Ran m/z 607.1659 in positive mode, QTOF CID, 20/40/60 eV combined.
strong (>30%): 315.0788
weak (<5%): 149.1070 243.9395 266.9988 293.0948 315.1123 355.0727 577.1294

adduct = [2M+Na]+
neutral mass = 292.0882
formula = C14H16N2O3S
smiles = Cc1c(C(=O)OC(C)C)sc2nc3n(c(=O)c12)CCC3
